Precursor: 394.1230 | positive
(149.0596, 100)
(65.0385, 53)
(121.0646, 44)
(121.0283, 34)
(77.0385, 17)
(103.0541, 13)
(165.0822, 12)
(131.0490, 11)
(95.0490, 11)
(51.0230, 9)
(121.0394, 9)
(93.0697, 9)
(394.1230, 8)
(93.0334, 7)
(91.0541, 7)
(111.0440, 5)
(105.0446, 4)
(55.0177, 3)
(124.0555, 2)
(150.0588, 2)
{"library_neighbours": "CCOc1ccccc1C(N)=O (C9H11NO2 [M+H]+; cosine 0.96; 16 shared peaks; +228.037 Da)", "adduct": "[M+H]+", "formula": "C18H20FN3O4S", "smiles": "CCOc1ccccc1C(=O)NCCN1c2cc(F)ccc2N(C)S1(=O)=O", "instrument": "Orbitrap ID-X, MSn scans merged into one pseudo-MS2", "collision_energy": "stepped or merged NCE 20/30/40/60"}
